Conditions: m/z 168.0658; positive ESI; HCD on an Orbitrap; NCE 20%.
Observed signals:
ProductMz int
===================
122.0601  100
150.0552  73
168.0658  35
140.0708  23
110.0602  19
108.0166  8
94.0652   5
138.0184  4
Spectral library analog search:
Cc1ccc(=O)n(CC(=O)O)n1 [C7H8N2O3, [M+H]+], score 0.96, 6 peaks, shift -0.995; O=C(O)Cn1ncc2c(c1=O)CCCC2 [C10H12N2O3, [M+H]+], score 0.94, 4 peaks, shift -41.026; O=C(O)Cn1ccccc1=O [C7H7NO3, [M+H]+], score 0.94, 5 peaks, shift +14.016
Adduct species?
[M+H]+
Which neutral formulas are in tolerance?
C8H9NO3 (+1.7 ppm), C6H11F2NS (+3.0 ppm)
Which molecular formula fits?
C8H9NO3
Deduce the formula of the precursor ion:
C8H10NO3+
Major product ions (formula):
150.0552 C8H8NO2+, 140.0708 C7H10NO2+, 122.0601 C7H8NO+
Losses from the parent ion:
H2O (water) to 150.0552, CO (carbon monoxide) to 140.0708, CH2O2 (formic acid (or H2O + CO)) to 122.0601
Groups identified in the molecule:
carboxylic acid; pyridine
What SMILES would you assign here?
Cc1cccn(CC(=O)O)c1=O
Best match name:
2-(3-methyl-2-oxo-1,2-dihydropyridin-1-yl)acetic acid
